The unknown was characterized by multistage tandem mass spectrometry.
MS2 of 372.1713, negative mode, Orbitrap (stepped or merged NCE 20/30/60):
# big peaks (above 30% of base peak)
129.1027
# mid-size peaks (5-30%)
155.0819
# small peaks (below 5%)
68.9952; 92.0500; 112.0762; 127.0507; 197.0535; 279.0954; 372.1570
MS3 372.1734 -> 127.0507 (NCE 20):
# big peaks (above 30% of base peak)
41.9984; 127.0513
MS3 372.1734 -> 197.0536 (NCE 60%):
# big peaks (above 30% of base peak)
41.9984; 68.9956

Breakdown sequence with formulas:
C20H23FN3O3- -(C15H16FNO)-> C5H7N2O2-
Q: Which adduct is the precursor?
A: [M-H]-
Q: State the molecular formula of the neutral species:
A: C20H24FN3O3
Q: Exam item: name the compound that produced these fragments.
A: 2-[({[3-(2-fluorophenoxy)phenyl]methyl}carbamoyl)amino]-N-propylpropanamide
Q: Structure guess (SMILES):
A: CCCNC(=O)C(C)NC(=O)NCc1cccc(Oc2ccccc2F)c1
